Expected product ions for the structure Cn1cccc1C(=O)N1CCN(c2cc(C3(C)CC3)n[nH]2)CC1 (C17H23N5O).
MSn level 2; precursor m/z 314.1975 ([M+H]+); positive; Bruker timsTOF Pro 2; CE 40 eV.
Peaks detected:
Peak m/z | RelativeIntensity | ion
80.0504 | 6 | C5H6N+
108.0451 | 100 | C6H6NO+
164.1186 | 3 | C9H14N3+
191.1296 | 3 | C10H15N4+
233.1403 | 6 | C12H17N4O+
